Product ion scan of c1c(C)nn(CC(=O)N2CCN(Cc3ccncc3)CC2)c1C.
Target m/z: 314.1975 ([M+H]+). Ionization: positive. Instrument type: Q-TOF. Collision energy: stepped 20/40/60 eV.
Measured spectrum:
> 80.0500 11,
> 82.0659 7,
> 109.0770 100,
> 137.0716 25,
> 178.1346 39,
> 180.1136 8,
> 314.1981 100
